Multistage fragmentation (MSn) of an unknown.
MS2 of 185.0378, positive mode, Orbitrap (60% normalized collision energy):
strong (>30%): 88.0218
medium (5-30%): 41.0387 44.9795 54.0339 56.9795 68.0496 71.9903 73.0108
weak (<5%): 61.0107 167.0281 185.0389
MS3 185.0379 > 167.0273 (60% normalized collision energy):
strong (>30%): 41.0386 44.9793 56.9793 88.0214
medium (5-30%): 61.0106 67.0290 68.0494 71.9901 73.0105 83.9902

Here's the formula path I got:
C7H9N2O2S+ -(H2O)-> C7H7N2OS+
adduct: [M+H]+
formula: C7H8N2O2S
smiles: O=C(O)c1csc(NC2CC2)n1
name: 2-(cyclopropylamino)-1,3-thiazole-4-carboxylic acid
